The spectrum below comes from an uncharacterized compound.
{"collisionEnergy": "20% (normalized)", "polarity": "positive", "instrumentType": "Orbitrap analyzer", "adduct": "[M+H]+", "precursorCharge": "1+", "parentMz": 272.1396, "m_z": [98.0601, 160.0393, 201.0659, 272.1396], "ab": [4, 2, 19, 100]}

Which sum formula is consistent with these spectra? C15H17N3O2
Canonical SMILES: Cc1nnc(Cc2ccc(C(=O)N3CCCC3)cc2)o1
